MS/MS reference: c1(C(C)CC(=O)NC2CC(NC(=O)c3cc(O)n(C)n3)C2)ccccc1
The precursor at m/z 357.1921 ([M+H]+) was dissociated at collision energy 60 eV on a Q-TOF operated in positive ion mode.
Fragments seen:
strong (>30%): 125.036 [C5H5N2O2+] 105.071 [C8H9+]
medium (5-30%): 79.054 [C6H7+] 77.039 [C6H5+]
weak (<5%): 150.067 [C7H8N3O+] 91.055 [C7H7+] 103.055 [C8H7+] 70.065 [C4H8N+] 124.051 [C5H6N3O+] 176.082 [C9H10N3O+] 68.013 [C3H2NO+]
